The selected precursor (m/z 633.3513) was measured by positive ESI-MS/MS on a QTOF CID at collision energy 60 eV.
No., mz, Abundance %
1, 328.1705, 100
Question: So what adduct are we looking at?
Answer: [2M+Na]+
Question: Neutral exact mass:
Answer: 305.1803
Question: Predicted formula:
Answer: C15H25F2NO3
Question: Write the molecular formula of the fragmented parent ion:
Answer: C30H50F4N2NaO6+
